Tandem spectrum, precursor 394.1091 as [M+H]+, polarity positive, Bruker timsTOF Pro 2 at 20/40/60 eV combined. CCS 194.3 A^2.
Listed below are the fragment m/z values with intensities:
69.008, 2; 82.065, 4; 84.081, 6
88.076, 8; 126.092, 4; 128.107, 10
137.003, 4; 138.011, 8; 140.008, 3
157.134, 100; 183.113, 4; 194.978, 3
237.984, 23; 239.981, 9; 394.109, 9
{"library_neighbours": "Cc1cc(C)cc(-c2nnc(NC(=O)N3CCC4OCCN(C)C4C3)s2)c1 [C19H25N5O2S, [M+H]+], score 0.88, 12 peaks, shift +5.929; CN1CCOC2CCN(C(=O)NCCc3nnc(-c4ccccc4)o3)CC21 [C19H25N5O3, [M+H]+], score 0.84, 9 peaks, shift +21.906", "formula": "C17H20ClN5O2S", "fragments": "237.984 C9H5ClN3OS+; 183.113 C9H15N2O2+; 157.134 C8H17N2O+; 128.107 C7H14NO+; 126.092 C7H12NO+; 88.076 C4H10NO+; 84.081 C5H10N+; 82.065 C5H8N+", "smiles": "CN1CCOC2CCN(C(=O)Nc3nnc(-c4cccc(Cl)c4)s3)CC21", "name": "N-[5-(3-chlorophenyl)-1,3,4-thiadiazol-2-yl]-4-methyl-octahydro-2H-pyrido[4,3-b][1,4]oxazine-6-carboxamide"}
